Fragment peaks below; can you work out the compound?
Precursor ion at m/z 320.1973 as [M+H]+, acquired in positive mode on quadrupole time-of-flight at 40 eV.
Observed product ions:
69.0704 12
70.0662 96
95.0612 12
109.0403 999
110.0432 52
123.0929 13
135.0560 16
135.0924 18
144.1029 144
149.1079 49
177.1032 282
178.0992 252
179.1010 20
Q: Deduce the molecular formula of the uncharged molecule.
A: C17H25N3O3
Q: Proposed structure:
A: CCOC(=O)C1CCCN1C(=O)c1cc(C)n(C(C)C2CC2)n1
Q: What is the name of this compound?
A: ethyl (2R)-1-[1-(1-cyclopropylethyl)-5-methyl-1H-pyrazole-3-carbonyl]pyrrolidine-2-carboxylate
